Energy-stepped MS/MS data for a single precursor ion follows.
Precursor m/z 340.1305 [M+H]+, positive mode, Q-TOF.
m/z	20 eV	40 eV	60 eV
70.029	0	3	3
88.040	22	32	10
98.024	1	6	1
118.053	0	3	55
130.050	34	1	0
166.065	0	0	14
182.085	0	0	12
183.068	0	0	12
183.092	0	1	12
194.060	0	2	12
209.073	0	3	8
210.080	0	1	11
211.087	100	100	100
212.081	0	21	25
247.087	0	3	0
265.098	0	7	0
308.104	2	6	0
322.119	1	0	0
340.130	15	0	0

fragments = 211.087 C13H11N2O+, 210.080 C13H10N2O+, 194.060 C13H8NO+, 183.092 C12H11N2+, 182.085 C12H10N2+, 166.065 C12H8N+, 130.050 C5H8NO3+, 88.040 C3H6NO2+
formula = C18H17N3O4
smiles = COC(=O)NCCC(=O)Nc1ccc(-c2nc3ccccc3o2)cc1
